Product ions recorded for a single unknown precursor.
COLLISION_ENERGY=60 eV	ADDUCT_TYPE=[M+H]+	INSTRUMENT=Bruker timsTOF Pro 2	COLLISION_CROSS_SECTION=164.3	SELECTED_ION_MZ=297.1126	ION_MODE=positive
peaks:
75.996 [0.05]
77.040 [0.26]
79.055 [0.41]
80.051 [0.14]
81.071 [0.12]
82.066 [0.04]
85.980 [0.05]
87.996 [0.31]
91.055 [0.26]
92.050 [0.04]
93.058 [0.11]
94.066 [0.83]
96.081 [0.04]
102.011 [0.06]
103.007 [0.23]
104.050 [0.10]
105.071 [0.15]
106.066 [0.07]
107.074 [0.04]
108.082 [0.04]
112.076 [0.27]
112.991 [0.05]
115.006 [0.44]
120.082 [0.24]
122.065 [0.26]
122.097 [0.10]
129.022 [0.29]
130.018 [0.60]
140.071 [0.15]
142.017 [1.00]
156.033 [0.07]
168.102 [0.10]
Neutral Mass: 296.1040
Precursor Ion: C13H18ClN4O2+
Fragments: 142.017 C5H5ClN3+; 130.018 C4H5ClN3+; 94.066 C6H8N+
Formula: C13H17ClN4O2
Rdbe: 7
Groups: lactam; alcohol; aniline nitrogen; piperidine; pyrimidine; aryl chloride
Name: 9-(5-chloropyrimidin-4-yl)-4-hydroxy-2,9-diazaspiro[5.5]undecan-1-one
Smiles: O=C1NCC(O)CC12CCN(c1ncncc1Cl)CC2
